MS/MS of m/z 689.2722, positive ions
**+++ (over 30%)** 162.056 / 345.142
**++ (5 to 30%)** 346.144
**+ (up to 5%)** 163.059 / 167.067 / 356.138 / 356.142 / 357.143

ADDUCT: [2M+H]+
NEUTRAL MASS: 344.1336
FORMULA: C19H18F2N2O2
NAME: 3-[2-(3,4-difluorophenyl)pyrrolidine-1-carbonyl]-N-methylbenzamide
SMILES: CNC(=O)c1cccc(C(=O)N2CCCC2c2ccc(F)c(F)c2)c1
INSTRUMENT: Bruker timsTOF Pro 2
COLLISION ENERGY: stepped 20/40/60 eV
CCS: 240.2
